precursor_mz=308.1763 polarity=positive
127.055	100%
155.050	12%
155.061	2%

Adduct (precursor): [M+H]+. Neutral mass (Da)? 307.1685. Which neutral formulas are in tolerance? C19H21N3O (+1.8 ppm), C18H26ClNO (-4.1 ppm), C13H23F2N3O3 (-5.6 ppm), C12H18FN9 (+6.8 ppm), C15H27ClFNO2 (-7.9 ppm); 17 CHNOPSFCl formulas within 10 ppm. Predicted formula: C19H21N3O. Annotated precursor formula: C19H22N3O+. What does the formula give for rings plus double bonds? 11. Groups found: amide; benzene ring; pyrazole. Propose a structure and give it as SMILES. Cc1nn(C(C)C)c(C)c1NC(=O)c1cccc2ccccc12. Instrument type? Bruker timsTOF Pro 2. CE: 60 eV. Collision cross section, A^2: 182.2.
